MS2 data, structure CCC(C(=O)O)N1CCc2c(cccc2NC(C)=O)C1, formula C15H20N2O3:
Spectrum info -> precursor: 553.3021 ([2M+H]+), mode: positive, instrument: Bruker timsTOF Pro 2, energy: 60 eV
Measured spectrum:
277.155 / 10 <C15H21N2O3+>, 231.149 / 100 <C14H19N2O+>, 174.090 / 7 <C11H12NO+>, 162.093 / 5 <C10H12NO+>, 132.081 / 19 <C9H10N+>, 120.082 / 8 <C8H10N+>, 116.071 / 6 <C5H10NO2+>, 88.075 / 7 <C4H10NO+>
CCS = 221.5
